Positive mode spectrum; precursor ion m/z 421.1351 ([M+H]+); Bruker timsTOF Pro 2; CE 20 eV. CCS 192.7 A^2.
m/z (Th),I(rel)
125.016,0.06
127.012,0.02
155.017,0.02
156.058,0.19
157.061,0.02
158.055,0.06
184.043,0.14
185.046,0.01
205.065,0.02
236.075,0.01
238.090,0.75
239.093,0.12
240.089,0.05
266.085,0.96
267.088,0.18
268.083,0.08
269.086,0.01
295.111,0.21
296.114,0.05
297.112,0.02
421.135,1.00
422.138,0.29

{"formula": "C21H25ClN2O3S", "smiles": "Cc1ccc(S(=O)(=O)N2CCC(C(=O)N(C)Cc3cccc(Cl)c3)CC2)cc1"}
